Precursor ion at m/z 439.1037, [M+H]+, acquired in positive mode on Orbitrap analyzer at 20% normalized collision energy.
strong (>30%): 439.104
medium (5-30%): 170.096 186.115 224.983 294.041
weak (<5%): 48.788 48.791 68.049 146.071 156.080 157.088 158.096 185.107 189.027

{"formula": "C19H17F3N4O3S", "smiles": "O=S(=O)(c1ccc(OC(F)(F)F)cc1)N1CCC(n2cc(-c3ccccc3)nn2)C1"}
